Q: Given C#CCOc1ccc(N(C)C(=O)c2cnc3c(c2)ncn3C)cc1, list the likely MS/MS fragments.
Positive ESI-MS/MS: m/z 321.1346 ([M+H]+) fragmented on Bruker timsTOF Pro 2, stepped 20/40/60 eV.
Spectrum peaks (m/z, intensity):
91.0294 (2), 105.0456 (3), 132.0563 (37, C7H6N3+), 133.0639 (20, C9H9O+), 160.0523 (100, C8H6N3O+), 173.0831 (5, C9H9N4+), 282.1119 (9, C15H14N4O2+), 321.1356 (56, C18H17N4O2+)
CCS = 181.4
